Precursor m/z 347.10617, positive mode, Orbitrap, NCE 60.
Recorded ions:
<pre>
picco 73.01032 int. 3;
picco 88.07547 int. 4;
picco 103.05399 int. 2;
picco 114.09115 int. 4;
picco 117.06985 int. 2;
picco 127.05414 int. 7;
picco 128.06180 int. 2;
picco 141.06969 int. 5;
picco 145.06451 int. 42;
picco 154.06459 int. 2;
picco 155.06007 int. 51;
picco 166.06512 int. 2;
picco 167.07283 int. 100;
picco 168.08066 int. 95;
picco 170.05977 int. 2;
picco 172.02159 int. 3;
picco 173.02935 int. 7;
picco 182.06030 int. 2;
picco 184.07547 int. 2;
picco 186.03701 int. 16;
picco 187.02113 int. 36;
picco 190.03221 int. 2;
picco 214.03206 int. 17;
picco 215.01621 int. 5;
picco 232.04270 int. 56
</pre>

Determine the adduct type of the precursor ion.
[M+H]+
What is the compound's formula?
C17H18N2O4S
The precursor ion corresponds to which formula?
C17H19N2O4S+
Assign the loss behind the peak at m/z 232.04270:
C5H9NO2
Annotation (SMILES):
CC(C(=O)N1CCOCC1)N1c2cccc3cccc(c23)S1(=O)=O
